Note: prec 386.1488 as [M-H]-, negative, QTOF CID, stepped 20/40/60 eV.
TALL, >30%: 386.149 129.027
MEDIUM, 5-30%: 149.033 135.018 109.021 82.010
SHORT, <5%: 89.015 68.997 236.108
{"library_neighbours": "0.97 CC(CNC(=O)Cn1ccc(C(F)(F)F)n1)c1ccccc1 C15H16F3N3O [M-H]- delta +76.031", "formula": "C21H20F3N3O", "precursor_ion": "C21H19F3N3O-", "groups": "amide, benzene ring, pyrazole, trifluoromethyl", "smiles": "O=C(Cn1ccc(C(F)(F)F)n1)NCCC(c1ccccc1)c1ccccc1"}
